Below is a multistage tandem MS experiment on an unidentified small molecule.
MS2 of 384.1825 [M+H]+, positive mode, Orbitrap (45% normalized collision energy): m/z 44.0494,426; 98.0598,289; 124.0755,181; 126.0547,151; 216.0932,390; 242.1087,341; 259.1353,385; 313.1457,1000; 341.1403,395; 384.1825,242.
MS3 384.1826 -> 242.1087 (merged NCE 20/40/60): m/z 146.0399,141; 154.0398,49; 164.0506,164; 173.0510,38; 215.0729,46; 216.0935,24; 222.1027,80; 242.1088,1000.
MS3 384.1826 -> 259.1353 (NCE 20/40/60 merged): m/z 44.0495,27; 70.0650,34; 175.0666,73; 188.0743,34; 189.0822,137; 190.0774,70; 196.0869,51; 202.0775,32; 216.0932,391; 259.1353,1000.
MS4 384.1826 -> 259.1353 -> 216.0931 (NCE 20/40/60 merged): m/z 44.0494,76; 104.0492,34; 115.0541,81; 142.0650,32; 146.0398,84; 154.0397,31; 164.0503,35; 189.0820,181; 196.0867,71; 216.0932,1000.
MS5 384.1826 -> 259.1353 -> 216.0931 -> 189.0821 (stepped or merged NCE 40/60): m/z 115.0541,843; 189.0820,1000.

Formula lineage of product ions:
C20H23FN5O2+ -(C6H10N2O2)-> C14H13FN3+
C20H23FN5O2+ -(C6H7NO2)-> C14H16FN4+ -(C2H5N)-> C12H11FN3+ -(CHN)-> C11H10FN2+
{"formula": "C20H22FN5O2", "smiles": "CN1CC(C(=O)N2CCN(c3ncnc(-c4ccccc4)c3F)CC2)CC1=O"}
